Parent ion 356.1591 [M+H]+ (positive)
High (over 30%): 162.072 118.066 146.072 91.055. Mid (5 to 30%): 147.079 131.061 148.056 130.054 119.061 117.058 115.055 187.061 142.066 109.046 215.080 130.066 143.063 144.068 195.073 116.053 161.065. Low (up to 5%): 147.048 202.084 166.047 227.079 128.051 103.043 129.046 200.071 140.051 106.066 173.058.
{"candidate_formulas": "C16H25ClF3NO2 (-2.2 ppm), C17H20F3N3O2 (+3.0 ppm), C16H22FN3O5 (-7.1 ppm), C20H17N7 (-7.7 ppm); 58 CHNOPSFCl formulas within 10 ppm", "formula": "C17H20F3N3O2", "precursor_ion": "C17H21F3N3O2+", "smiles": "FC(F)(F)CCc1ccccc1NCc1noc(C2CCOCC2)n1", "name": "N-{[5-(oxan-4-yl)-1,2,4-oxadiazol-3-yl]methyl}-2-(3,3,3-trifluoropropyl)aniline", "instrument": "Bruker timsTOF Pro 2", "collision_energy": "60 eV", "ccs": "184.4"}
